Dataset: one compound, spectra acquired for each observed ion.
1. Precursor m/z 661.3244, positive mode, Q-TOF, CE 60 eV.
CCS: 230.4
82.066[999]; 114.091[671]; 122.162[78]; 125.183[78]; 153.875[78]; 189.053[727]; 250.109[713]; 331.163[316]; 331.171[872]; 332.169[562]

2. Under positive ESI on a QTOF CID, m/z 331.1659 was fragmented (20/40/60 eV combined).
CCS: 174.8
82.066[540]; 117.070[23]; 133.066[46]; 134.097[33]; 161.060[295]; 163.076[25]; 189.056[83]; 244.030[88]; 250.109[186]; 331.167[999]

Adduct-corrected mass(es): 330.1586 from 661.3244 as [2M+H]+; 330.1586 from 331.1659 as [M+H]+.
Q: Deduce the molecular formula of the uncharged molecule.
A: C18H22N2O4
Q: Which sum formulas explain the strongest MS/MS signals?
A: from the [2M+H]+ precursor, 250.109 C13H16NO4+; 189.053 C11H9O3+; 114.091 C6H12NO+; 82.066 C5H8N+
Q: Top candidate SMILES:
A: COc1ccc2c(CC(=O)N3CCOC4(CCNC4)C3)coc2c1
